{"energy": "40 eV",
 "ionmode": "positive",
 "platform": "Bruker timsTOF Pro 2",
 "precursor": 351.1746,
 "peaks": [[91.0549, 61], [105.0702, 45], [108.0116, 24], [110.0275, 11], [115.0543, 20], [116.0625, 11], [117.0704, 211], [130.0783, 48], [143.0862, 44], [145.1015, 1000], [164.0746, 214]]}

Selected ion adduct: [M+H]+
Elemental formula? C18H26N2O3S
Groups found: urea; benzene ring
Write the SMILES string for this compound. CC1C(C)S(=O)(=O)CCN1C(=O)NC1CCCCc2ccccc21
